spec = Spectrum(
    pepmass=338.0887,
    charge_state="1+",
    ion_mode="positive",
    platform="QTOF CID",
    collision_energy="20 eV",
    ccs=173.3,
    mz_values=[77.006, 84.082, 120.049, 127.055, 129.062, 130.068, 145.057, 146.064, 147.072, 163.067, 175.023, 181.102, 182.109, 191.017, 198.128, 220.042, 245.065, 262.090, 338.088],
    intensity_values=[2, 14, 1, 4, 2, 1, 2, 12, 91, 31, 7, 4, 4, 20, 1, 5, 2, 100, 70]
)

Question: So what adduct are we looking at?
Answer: [M+H]+
Question: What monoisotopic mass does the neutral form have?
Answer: 337.0806
Question: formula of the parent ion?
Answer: C16H20NO3S2+
Question: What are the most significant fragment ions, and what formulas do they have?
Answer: 262.090 C14H16NO2S+, 220.042 C11H10NO2S+, 191.017 C10H7O2S+, 175.023 C10H7OS+, 163.067 C6H13NO2S+, 147.072 C6H13NOS+, 146.064 C6H12NOS+, 84.082 C5H10N+
Question: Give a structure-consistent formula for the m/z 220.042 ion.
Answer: C11H10NO2S+
Question: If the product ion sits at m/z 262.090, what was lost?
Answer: C2H4OS
Question: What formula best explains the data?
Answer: C16H19NO3S2
Question: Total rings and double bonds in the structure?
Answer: 8
Question: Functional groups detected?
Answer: sulfonamide, benzene ring
Question: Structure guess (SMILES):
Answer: CC1(C)CN(S(=O)(=O)c2ccc3ccccc3c2)CCS1=O
Question: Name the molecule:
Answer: 2,2-dimethyl-4-(naphthalene-2-sulfonyl)-1lambda4-thiomorpholin-1-one
